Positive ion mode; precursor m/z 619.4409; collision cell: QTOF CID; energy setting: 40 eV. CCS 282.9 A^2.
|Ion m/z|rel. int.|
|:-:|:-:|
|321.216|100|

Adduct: [2M+Na]+. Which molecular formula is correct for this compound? C16H30N2O3. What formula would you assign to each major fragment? 321.216 C16H30N2NaO3+.
